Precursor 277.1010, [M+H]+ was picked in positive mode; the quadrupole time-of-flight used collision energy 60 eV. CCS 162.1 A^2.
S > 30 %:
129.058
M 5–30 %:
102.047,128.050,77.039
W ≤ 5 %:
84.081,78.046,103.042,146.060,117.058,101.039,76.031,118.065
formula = C14H16N2O2S
fragments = 129.058 C9H7N+; 128.050 C9H6N+; 84.081 C5H10N+; 77.039 C6H5+
diagnostic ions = 84.081 = tetrahydropyridinium (piperidine type), 77.039 = phenyl
groups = sulfonamide, benzene ring, pyridine, piperidine
smiles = O=S(=O)(c1cccc2ncccc12)N1CCCCC1
